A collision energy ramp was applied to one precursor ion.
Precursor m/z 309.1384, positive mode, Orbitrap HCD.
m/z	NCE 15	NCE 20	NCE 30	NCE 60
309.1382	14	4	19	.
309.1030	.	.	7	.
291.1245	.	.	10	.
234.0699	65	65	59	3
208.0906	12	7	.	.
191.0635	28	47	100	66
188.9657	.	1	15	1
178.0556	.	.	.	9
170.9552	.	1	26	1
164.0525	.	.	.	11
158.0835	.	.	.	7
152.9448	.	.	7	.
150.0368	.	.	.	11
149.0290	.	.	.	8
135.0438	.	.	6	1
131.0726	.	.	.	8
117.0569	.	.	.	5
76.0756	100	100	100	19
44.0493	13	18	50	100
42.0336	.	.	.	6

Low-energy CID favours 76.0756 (C3H10NO+), whereas high-energy CID favours 44.0493 (C2H6N+).
Adduct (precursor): [M+H]+. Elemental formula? C14H20N4O2S. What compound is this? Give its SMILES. c1(-c2ccc(CCNC(=O)NCCOC)s2)cnn(C)c1.
